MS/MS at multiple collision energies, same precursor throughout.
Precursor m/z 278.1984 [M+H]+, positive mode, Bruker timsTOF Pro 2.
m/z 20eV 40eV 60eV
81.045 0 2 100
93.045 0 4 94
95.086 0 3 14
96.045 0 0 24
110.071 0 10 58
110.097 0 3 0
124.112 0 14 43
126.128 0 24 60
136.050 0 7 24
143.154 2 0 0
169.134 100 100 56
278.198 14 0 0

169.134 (C9H17N2O+) is most intense at low collision energy but is overtaken by 81.045 (C4H5N2+) at high collision energy.
fragments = 169.134 C9H17N2O+; 136.050 C6H6N3O+; 126.128 C8H16N+; 124.112 C8H14N+; 110.071 C5H8N3+; 96.045 C5H6NO+; 95.086 C7H11+; 93.045 C5H5N2+
formula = C14H23N5O
smiles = CN1CCCCC(CNC(=O)NCc2ncccn2)C1
